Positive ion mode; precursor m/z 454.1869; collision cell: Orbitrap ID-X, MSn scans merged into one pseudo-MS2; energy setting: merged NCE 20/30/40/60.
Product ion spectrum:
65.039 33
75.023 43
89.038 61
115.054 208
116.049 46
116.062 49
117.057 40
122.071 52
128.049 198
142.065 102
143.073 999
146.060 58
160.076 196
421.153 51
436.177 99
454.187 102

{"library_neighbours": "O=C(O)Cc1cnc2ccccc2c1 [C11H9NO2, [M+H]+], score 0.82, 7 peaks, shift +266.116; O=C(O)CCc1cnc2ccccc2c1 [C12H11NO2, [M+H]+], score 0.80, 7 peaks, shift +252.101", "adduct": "[M+H]+", "formula": "C26H23N5O3", "neutral_losses": "H2O (water) to 436.177", "smiles": "COc1ccc(NC(=O)c2cc(C)nc3cc(C)nn23)cc1OCc1ccc2ccccc2n1"}
